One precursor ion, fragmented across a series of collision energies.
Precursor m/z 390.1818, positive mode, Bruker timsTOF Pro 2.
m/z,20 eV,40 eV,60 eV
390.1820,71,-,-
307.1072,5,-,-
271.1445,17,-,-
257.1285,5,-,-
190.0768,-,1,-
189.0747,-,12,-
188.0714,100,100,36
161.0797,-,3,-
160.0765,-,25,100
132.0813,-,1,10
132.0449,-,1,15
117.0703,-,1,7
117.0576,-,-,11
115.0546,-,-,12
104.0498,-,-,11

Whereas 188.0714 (C11H10NO2+) is the most intense fragment under gentle conditions, 160.0765 (C10H10NO+) prevails under harsh ones.
In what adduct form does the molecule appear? [M+H]+
Which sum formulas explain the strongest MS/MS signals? 271.1445 C16H19N2O2+; 188.0714 C11H10NO2+; 160.0765 C10H10NO+; 132.0813 C9H10N+; 132.0449 C8H6NO+; 117.0576 C8H7N+; 115.0546 C9H7+; 104.0498 C7H6N+
Molecular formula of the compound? C23H23N3O3
Write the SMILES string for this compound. O=C1CCCN1c1cccc(C(=O)N2CCCCC2c2nc3ccccc3o2)c1
